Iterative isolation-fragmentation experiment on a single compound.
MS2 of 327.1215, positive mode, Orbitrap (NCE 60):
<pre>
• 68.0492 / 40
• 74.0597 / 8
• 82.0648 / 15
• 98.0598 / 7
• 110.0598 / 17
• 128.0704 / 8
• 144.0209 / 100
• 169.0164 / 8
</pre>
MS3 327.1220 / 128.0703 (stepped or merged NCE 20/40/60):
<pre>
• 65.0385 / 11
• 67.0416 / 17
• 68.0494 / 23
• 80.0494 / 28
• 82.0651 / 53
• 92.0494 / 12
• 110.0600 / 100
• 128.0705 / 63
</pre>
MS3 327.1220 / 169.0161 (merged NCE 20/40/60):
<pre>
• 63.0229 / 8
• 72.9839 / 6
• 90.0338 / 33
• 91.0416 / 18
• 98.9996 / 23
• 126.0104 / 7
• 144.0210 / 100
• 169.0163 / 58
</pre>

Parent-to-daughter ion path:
C14H20ClN4O3+, minus C8H10ClN3O gives C6H10NO2+
C14H20ClN4O3+, minus C7H14N2O2 gives C7H6ClN2O+
Question: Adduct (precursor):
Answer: [M+H]+
Question: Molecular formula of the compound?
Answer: C14H19ClN4O3
Question: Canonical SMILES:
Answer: CNC(=O)CC1CN(C(=O)NCc2ncccc2Cl)CC1O
